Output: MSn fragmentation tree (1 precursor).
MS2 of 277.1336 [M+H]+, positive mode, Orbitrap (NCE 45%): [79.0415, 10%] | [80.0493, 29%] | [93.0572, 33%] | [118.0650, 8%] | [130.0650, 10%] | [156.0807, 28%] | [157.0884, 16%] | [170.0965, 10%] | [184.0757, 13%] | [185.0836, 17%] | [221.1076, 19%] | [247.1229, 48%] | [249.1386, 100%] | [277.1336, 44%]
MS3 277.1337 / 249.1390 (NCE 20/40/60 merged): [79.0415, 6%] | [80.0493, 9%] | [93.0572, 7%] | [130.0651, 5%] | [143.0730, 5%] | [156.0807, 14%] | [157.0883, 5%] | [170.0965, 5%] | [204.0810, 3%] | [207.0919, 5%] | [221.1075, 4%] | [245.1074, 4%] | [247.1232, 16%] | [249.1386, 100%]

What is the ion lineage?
C18H17N2O+, minus CO gives C17H17N2+
1. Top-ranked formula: C18H16N2O
2. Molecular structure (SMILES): O=C1C(=Cc2ccncc2)CCCC1=Cc1ccncc1
3. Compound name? SC66
